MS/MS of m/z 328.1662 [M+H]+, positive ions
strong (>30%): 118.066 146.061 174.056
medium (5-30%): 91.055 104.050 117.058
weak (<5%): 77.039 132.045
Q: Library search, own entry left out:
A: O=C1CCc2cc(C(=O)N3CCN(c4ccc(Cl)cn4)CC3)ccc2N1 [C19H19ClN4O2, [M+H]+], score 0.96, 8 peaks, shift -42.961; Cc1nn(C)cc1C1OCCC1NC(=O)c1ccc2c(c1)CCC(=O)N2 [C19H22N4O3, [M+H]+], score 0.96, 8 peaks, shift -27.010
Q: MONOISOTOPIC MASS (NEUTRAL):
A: 327.1583
Q: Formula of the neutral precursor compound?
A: C18H21N3O3
Q: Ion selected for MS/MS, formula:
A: C18H22N3O3+
Q: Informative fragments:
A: 91.055 = benzyl/tropylium; 77.039 = phenyl
Q: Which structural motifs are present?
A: amide, lactam, benzene ring, pyrrolidine
Q: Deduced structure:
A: C1(=O)CCc2cc(C(=O)N3CC4CCCC4(C(N)=O)C3)ccc2N1
Q: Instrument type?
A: Bruker timsTOF Pro 2
Q: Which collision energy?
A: 60 eV
Q: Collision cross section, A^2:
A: 180.5
